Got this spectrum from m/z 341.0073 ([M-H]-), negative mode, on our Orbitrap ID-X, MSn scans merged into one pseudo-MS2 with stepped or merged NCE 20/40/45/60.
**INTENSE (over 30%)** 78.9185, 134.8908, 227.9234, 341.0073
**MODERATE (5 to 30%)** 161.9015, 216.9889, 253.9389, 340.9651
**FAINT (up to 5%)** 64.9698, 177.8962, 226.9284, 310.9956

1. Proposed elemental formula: C12H15BrN4OS
2. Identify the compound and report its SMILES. C1CN(CCNc2ncnc3cc(Br)sc23)CCO1
3. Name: 6-bromo-N-[2-(morpholin-4-yl)ethyl]thieno[3,2-d]pyrimidin-4-amine
